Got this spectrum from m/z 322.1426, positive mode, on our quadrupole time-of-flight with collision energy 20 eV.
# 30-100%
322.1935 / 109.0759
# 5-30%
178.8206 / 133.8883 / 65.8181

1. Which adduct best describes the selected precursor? [M+H-CH3OH]+
2. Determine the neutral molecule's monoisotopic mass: 353.1619
3. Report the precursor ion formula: C15H21ClN5O+
4. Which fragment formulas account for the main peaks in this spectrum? 109.0759 C6H9N2+
5. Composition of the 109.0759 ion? C6H9N2+
6. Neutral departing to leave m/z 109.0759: C9H12ClN3O
7. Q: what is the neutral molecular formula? C16H24ClN5O2
8. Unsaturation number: 7
9. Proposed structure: COCn1ncc(C)c1CNC1CC(Cn2cc(Cl)cn2)CC1O
